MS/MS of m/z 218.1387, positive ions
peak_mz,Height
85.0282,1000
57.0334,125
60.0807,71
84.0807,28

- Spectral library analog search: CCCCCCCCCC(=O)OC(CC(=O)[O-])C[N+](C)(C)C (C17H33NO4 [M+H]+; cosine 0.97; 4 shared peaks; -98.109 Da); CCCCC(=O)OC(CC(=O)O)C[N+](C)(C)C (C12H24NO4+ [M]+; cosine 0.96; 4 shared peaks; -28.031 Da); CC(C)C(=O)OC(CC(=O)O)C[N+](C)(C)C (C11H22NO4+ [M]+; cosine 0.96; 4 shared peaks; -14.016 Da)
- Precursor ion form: [M]+
- Which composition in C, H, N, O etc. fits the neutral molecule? C10H20NO4+
- Any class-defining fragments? 85.0282 = acylcarnitine marker, 60.0807 = protonated trimethylamine
- Compound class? Lipids and lipid-like molecules > Fatty Acyls > Fatty acid esters
- Natural-product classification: Fatty acids; Fatty esters
- Translate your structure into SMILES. CCC(=O)OC(CC(=O)O)C[N+](C)(C)C
- Assigned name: Propionyl-L-Carnitine
- Most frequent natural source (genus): Homo
- Instrument: Orbitrap ID-X
- CE: NCE 60%
